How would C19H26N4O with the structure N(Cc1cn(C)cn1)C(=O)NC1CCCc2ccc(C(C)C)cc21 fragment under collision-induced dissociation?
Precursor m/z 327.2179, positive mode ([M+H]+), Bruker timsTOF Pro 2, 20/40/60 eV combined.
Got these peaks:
91.0548 7
95.0610 100
112.0873 43
129.0706 3
131.0861 30
138.0668 3
155.0933 11
173.1331 26
